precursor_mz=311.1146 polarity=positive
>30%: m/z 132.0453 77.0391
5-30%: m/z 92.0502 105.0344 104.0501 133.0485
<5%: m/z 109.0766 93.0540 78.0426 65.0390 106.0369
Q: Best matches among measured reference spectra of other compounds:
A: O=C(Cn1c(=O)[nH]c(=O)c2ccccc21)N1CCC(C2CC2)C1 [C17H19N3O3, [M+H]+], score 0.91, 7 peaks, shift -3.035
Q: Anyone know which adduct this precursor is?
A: [M+H]+
Q: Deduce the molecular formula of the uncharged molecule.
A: C16H14N4O3
Q: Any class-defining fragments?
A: 77.0391 = phenyl
Q: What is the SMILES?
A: O=C(Cn1c(=O)[nH]c(=O)c2ccccc21)NCc1ccccn1
Q: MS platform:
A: Bruker timsTOF Pro 2
Q: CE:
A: 60 eV
Q: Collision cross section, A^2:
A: 169.6
